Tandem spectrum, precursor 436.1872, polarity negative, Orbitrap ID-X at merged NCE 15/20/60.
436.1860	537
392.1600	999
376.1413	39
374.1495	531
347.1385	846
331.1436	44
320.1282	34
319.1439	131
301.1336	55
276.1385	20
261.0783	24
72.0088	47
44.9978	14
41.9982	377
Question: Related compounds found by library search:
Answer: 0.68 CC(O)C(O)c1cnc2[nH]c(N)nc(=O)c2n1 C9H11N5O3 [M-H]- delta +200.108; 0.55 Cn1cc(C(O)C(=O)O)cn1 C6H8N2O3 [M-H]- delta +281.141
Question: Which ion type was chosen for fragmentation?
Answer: [M-H]-
Question: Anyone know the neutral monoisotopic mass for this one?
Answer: 437.1951
Question: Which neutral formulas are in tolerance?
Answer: C24H27N3O5 (-1.4 ppm), C23H30F2NO3P (+3.1 ppm), C17H33ClN5O4P (-3.2 ppm), C17H32FN5O3S2 (+3.2 ppm), C18H32ClN3O7 (+3.7 ppm); 69 CHNOPSFCl formulas within 5 ppm
Question: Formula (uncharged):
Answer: C24H27N3O5
Question: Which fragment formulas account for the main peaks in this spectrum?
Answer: 392.1600 C22H22N3O4-, 374.1495 C22H20N3O3-, 347.1385 C21H19N2O3-
Question: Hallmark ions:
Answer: 41.9982 = cyanate
Question: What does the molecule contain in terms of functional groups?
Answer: amide, alcohol, tertiary amine, benzene ring, morpholine, alkyne
Question: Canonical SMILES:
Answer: CC(O)C(NC(=O)c1ccc(C#Cc2ccc(CN3CCOCC3)cc2)cc1)C(=O)NO
